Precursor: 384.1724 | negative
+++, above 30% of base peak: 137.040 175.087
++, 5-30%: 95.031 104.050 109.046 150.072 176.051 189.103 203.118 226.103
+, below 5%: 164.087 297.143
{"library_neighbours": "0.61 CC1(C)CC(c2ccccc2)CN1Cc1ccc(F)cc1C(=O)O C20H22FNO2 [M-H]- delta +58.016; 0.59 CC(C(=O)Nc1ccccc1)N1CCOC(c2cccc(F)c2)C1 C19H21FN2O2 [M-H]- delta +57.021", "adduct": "[M-H]-", "candidate_formulas": "C9H24F5N9S (+0.3 ppm), C21H24FN3O3 (-1.3 ppm), C15H32ClN3O4S (-1.4 ppm), C17H33Cl2NO4 (+2.6 ppm), C20H19N9 (+8.7 ppm); 75 CHNOPSFCl formulas within 10 ppm", "formula": "C21H24FN3O3", "fragments": "189.103 C11H13N2O-; 176.051 C10H7FNO-; 175.087 C10H11N2O-; 150.072 C9H9FN-; 137.040 C8H6FO-; 109.046 C7H6F-; 104.050 C7H6N-; 95.031 C6H4F-", "smiles": "N1(CC(=O)NC(C(=O)NC)c2ccccc2)CCOC(c2cccc(F)c2)C1", "instrument": "Bruker timsTOF Pro 2", "collision_energy": "40 eV", "ccs": "196.6"}
